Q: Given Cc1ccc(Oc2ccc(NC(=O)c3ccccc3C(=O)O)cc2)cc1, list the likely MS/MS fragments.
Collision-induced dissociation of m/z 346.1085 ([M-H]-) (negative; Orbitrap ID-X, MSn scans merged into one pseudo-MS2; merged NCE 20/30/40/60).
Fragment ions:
- Dominant, >30%: 134.025 / 211.064 / 302.118
- Intermediate, 5-30%: 41.998 / 78.035 / 106.030 / 224.072
- Minor, <5%: 346.108
